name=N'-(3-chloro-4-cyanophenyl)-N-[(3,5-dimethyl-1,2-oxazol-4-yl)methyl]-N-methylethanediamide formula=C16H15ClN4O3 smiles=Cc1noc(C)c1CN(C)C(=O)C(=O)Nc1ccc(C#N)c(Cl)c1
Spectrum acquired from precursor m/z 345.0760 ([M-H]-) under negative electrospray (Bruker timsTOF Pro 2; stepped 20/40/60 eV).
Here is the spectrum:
over 30% | 151.0070 [C7H4ClN2-] / 236.0236 [C10H7ClN3O2-] / 345.0760 [C16H14ClN4O3-]
5 to 30% | 96.0456 [C5H6NO-] / 115.0302 [C7H3N2-] / 165.0229 [C8H6ClN2-] / 176.9862 [C8H2ClN2O-]
up to 5% | 98.0611 [C5H8NO-] / 113.0147 [C7HN2-] / 139.0883 [C7H11N2O-] / 141.0097 [C8HN2O-]
